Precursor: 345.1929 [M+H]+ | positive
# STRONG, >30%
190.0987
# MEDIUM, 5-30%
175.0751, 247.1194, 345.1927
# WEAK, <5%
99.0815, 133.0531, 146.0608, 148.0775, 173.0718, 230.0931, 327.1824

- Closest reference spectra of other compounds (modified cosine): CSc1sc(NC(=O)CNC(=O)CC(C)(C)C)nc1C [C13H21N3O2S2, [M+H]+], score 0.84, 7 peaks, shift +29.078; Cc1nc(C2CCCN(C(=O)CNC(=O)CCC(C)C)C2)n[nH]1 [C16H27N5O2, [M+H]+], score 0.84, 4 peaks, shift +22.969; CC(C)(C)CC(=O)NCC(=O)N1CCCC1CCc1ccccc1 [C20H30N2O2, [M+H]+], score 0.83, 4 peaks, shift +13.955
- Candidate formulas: C11H30ClN6O2P (0.0 ppm), C11H24N10OS (+0.3 ppm), C18H24N4O3 (+2.3 ppm), C15H25F5N2O (-9.0 ppm); 41 CHNOPSFCl formulas within 10 ppm
- Suggest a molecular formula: C18H24N4O3
- Structure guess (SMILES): COc1ccccc1-c1cc(NC(=O)CNC(=O)CC(C)(C)C)[nH]n1
- MS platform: Bruker timsTOF Pro 2
- Energy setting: stepped 20/40/60 eV
- Collision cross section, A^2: 191.6
